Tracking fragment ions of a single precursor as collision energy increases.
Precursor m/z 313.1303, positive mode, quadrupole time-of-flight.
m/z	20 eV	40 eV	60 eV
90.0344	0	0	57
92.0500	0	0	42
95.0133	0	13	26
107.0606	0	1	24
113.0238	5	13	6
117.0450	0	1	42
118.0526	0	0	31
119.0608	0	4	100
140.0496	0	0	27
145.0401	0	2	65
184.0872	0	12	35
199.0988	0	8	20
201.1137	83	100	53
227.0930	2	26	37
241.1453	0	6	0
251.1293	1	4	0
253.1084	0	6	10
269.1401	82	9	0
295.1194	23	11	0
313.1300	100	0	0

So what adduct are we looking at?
[M+H]+
What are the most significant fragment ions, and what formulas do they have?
295.1194 C16H15N4O2+, 269.1401 C15H17N4O+, 227.0930 C12H11N4O+, 201.1137 C11H13N4+, 199.0988 C11H11N4+, 184.0872 C11H10N3+, 140.0496 C10H6N+, 113.0238 C5H5O3+
What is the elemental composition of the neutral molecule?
C16H16N4O3
SMILES:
O=C(O)C1(C(=O)Nc2cccc(-c3nc(C4CC4)n[nH]3)c2)CC1
